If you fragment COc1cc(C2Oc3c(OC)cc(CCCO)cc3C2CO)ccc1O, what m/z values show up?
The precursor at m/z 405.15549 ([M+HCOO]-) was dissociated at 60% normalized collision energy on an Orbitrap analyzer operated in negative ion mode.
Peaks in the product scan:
269.08063   1.00; 299.09161   0.51; 311.09210   0.61; 314.11612   0.38
